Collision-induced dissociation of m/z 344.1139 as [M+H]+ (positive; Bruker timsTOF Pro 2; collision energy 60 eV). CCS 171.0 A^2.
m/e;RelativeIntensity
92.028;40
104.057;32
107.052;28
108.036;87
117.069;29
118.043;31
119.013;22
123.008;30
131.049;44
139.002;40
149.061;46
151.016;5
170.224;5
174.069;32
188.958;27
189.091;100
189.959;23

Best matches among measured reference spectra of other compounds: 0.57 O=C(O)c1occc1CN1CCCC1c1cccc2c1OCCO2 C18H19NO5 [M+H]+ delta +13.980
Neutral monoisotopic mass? 343.1056
Candidate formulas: C18H17NO6 (+3.0 ppm), C12H19F2NO8 (-3.6 ppm), C10H22ClN5O4S (-4.3 ppm), C12H18N5O5P (+6.0 ppm), C12H26NO4PS2 (+7.4 ppm); 68 CHNOPSFCl formulas within 10 ppm
Best-fit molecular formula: C18H17NO6
Any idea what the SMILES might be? c1ccc(C2CCCN2C(=O)c2cc(C(=O)O)co2)c2c1OCCO2
